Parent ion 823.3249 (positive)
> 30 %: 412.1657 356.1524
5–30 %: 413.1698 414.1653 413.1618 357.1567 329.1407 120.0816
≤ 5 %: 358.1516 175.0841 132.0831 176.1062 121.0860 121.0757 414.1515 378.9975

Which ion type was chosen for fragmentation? [2M+H]+
Determine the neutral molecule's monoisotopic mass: 411.1574
Formula: C20H22ClN7O
MS2 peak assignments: 120.0816 C8H10N+
What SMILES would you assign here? Cc1c(Cl)ccc2c1N(C(=O)C1CCN(c3ccc4nnnn4n3)CC1)CCC2
Instrument: Bruker timsTOF Pro 2
Energy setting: 40 eV
Collision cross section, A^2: 283.0
